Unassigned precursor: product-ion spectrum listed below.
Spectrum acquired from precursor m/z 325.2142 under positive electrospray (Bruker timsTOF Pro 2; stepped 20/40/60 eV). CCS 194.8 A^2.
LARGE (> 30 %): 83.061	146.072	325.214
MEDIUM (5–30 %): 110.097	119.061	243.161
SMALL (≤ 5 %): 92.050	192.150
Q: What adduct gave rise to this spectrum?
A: [M+H]+
Q: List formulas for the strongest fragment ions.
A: 243.161 C14H19N4+, 146.072 C8H8N3+, 119.061 C7H7N2+, 110.097 C7H12N+, 83.061 C4H7N2+
Q: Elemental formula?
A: C18H24N6
Q: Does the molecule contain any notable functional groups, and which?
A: tertiary amine; aniline nitrogen; nitrile; pyridine; piperidine; imidazole
Q: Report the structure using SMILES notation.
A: CN(CC1CCCN(C)C1c1cncn1C)c1ccnc(C#N)c1
